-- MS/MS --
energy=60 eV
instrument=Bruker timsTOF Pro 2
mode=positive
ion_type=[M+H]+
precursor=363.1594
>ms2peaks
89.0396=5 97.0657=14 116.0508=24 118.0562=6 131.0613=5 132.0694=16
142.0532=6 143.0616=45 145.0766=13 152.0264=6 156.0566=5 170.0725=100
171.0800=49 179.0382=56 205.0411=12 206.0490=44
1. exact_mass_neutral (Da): 362.1510
2. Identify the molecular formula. C18H23ClN4O2
3. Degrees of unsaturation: 9
4. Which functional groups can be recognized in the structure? amide; pyridine; pyrazole; aryl chloride
5. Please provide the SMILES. Cc1ccc(CNC(=O)CCC2CCCOC2)c(-n2cc(Cl)cn2)n1
